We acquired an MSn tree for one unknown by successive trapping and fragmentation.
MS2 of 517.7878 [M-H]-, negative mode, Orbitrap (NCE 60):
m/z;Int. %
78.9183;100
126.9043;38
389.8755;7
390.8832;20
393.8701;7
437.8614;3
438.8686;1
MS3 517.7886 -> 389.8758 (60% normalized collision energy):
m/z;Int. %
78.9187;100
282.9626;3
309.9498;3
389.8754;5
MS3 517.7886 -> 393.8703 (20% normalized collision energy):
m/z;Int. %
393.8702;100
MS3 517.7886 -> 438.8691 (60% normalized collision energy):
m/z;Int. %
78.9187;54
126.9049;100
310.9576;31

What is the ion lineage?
C15H7Br2INO2- -(HI)-> C15H6Br2NO2-
C15H7Br2INO2- -(CHBrO2)-> C14H6BrIN-
C15H7Br2INO2- -(Br)-> C15H7BrINO2-
State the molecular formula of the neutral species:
C15H8Br2INO2
Molecular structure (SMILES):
c1(Br)cc(C=C2C(=O)Nc3ccc(I)cc32)cc(Br)c1O
